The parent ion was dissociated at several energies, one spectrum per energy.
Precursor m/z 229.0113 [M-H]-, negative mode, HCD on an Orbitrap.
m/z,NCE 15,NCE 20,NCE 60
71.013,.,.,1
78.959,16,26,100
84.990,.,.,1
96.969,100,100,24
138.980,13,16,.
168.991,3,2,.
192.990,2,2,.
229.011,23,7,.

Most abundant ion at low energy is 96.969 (H2O4P-); at high energy it is 78.959 (O3P-).
Major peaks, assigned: 138.980 C2H4O5P-, 96.969 H2O4P-, 78.959 O3P-. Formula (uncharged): C5H11O8P. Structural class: Carbohydrates and carbohydrate conjugates. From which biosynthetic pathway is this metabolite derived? Carbohydrates / Saccharides / Monosaccharides. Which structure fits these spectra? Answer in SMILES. O=CC(O)C(O)C(O)COP(=O)(O)O. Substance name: ribose-5-phosphate. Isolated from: Escherichia coli.
